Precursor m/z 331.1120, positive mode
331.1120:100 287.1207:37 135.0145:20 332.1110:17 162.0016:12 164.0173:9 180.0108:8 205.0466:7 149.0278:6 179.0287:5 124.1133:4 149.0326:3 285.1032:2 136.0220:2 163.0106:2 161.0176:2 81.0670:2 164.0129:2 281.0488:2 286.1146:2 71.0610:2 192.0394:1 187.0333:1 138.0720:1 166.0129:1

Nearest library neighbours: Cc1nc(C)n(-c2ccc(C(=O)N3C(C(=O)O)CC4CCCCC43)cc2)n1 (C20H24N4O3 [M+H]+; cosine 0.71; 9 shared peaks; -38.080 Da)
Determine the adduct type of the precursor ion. [M+H]+
Exact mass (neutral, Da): 330.1038
What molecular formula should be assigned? C17H18N2O3S
Formula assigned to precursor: C17H19N2O3S+
Can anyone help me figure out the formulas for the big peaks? 287.1207 C16H19N2OS+; 162.0016 C8H4NOS+; 135.0145 C7H5NS+
Inferred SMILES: O=C(O)C1CC2CCCCC2N1C(=O)c1ccc2ncsc2c1
Name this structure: 1-(1,3-benzothiazole-6-carbonyl)-octahydro-1H-indole-2-carboxylic acid
Instrument: Bruker timsTOF Pro 2
Which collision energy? 20/40/60 eV combined
Collision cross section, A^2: 183.3
